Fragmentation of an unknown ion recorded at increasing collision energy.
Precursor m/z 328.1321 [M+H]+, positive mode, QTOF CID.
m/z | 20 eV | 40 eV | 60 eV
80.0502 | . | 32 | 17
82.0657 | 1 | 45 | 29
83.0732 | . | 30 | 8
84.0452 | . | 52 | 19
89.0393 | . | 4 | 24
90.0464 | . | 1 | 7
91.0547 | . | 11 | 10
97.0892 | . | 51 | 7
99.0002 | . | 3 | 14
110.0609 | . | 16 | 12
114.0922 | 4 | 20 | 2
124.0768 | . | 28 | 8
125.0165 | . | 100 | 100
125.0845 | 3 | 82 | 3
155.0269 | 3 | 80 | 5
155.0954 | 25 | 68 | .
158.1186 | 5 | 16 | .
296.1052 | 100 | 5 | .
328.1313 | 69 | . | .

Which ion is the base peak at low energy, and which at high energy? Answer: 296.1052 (C15H19ClNO3+) and 125.0165 (C7H6Cl+), respectively.
Formula	C16H22ClNO4
Smiles	COCC1CC(OC)CN1C(=O)COc1cccc(Cl)c1C
